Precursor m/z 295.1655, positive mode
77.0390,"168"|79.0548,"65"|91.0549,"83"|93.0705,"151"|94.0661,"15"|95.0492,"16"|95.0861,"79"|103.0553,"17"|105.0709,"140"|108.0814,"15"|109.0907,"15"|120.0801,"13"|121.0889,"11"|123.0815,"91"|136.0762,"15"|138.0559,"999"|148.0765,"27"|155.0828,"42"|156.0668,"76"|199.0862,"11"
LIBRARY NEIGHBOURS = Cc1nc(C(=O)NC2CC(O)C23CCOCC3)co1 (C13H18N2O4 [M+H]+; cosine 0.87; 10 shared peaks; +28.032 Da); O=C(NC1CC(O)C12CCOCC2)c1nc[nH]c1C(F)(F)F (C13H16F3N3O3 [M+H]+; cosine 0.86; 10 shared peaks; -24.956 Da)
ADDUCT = [M+H]+
NEUTRAL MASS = 294.1580
CANDIDATE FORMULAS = C15H22N2O4 (+0.9 ppm), C10H23ClN6O2 (+3.8 ppm), C9H23N6O3P (+4.4 ppm), C18H21F3 (-4.5 ppm), C13H19FN6O (-7.5 ppm); 21 CHNOPSFCl formulas within 10 ppm
FORMULA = C15H22N2O4
GROUPS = amide, alcohol
SMILES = CCCc1cc(C(=O)NC2CC(O)C23CCOCC3)no1
INSTRUMENT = Bruker timsTOF Pro 2
COLLISION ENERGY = 40 eV
CCS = 170.7
